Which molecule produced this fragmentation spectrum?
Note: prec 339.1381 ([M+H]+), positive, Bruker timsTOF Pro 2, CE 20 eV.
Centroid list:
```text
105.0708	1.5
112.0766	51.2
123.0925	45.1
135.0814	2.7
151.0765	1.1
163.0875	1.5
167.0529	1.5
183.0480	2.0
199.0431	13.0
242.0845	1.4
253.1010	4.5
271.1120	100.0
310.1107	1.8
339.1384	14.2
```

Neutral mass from [M+H]+: 339.1381 - 1.0073 = 338.1308 Da.
Formula: C16H22N2O4S, +2.4 ppm, RDBE 7 (one of 68 candidates at 10 ppm).
Formulas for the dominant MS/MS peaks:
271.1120 C12H19N2O3S+, loss of C4H4O
253.1010 C12H17N2O2S+, loss of C4H6O2
199.0431 C9H11O3S+, loss of C7H12N2O
123.0925 C7H11N2+, loss of C9H12O4S
112.0766 C6H10NO+, loss of C10H13NO3S
The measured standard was 1-cyclopropanecarbonyl-3-(4-methoxy-3,5-dimethylbenzenesulfonyl)imidazolidine (C16H22N2O4S), SMILES Cc1cc(S(=O)(=O)N2CCN(C(=O)C3CC3)C2)cc(C)c1OC.
